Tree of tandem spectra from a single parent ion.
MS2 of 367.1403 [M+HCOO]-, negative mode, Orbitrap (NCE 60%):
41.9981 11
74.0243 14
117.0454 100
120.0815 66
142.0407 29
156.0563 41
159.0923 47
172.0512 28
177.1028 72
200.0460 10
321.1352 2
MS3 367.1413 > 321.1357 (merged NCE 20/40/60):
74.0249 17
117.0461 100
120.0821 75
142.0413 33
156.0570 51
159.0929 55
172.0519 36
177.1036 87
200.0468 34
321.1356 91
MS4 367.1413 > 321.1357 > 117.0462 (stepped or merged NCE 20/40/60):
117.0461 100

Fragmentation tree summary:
C19H19N4O4- -(CH2O2)-> C18H17N4O2- -(C11H12N2O2)-> C7H5N2-
{"formula": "C18H18N4O2", "smiles": "C(=O)(CNC(=O)c1ccc2[nH]ncc2c1)Nc1c(C)cccc1C"}
